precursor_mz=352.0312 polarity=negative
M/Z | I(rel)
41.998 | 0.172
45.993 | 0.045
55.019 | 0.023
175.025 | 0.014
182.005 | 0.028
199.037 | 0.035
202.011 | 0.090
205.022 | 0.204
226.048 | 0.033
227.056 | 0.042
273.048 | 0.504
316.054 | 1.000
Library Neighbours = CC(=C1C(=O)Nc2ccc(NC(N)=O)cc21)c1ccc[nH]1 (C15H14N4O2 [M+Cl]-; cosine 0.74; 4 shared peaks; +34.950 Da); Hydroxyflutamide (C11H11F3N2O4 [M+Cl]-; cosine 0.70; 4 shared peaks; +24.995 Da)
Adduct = [M+Cl]-
Candidate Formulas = C10H21ClNO4PS (+0.2 ppm), C8H9F2N9OS (-0.3 ppm), C12H10F3N3O4 (-1.7 ppm), C10H10ClF2N7O (+4.6 ppm); 31 CHNOPSFCl formulas within 5 ppm
Formula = C12H10F3N3O4
Fragments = 316.054 C12H9F3N3O4-; 273.048 C11H8F3N2O3-; 41.998 CNO-
Neutral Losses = ClH (hydrogen chloride) to 316.054
Diagnostic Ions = 41.998 = cyanate
Class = Imidazolidines
Groups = imide, nitro, urea, benzene ring, trifluoromethyl
Name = nilutamide
Smiles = CC1(C)NC(=O)N(c2ccc([N+](=O)[O-])c(C(F)(F)F)c2)C1=O
Instrument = Orbitrap ID-X, MSn scans merged into one pseudo-MS2
Collision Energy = merged NCE 15/20/40/60
